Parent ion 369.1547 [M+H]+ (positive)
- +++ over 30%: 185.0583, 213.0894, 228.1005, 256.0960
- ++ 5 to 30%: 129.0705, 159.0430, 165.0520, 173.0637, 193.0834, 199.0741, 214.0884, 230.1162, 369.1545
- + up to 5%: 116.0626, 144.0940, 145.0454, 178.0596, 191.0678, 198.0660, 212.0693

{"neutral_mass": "368.1460", "formula": "C17H19F3N4O2", "fragments": "256.0960 C13H13F3NO+, 228.1005 C12H13F3N+, 213.0894 C12H12F3+", "groups": "urea, benzene ring, pyrrolidine, trifluoromethyl", "smiles": "Cc1nonc1CNC(=O)N1CCC(C)(c2ccc(C(F)(F)F)cc2)C1", "instrument": "Bruker timsTOF Pro 2", "collision_energy": "20/40/60 eV combined", "ccs": "188.6"}
